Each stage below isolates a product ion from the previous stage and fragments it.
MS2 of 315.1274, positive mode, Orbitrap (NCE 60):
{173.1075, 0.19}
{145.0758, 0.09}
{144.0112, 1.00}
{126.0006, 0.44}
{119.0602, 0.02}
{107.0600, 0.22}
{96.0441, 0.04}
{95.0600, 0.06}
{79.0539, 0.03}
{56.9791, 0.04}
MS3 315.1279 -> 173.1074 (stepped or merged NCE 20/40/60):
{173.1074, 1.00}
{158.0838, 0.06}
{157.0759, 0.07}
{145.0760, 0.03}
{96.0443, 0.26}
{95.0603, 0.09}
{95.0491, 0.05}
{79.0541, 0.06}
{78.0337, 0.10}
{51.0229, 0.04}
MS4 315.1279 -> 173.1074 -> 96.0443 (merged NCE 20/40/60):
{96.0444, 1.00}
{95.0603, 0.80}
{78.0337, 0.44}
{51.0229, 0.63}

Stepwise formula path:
C16H19N4OS+ -(C5H6N2OS)-> C11H13N2+
Question: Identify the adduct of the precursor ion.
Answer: [M+H]+
Question: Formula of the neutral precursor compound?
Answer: C16H18N4OS
Question: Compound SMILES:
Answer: Cc1nc(C(=O)N2CCC3CN(c4ccccn4)CC32)cs1
